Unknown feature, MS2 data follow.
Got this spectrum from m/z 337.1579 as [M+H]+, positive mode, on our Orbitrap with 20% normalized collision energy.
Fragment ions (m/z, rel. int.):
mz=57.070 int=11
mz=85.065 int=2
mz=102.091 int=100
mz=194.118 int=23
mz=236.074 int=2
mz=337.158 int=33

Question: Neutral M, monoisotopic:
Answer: 336.1508
Question: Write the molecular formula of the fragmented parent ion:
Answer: C17H25N2O3S+
Question: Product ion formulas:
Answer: 194.118 C11H16NO2+; 102.091 C5H12NO+; 57.070 C4H9+
Question: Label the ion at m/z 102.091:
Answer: C5H12NO+
Question: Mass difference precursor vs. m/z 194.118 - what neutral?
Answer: C6H9NOS
Question: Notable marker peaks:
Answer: 57.070 = butyl cation
Question: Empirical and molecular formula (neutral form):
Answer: C17H24N2O3S
Question: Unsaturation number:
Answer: 7
Question: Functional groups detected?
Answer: amide, aniline nitrogen, benzene ring
Question: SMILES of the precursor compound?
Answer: CC(C)(C)C(=O)NC(=S)Nc1ccc(OCC2CCCO2)cc1
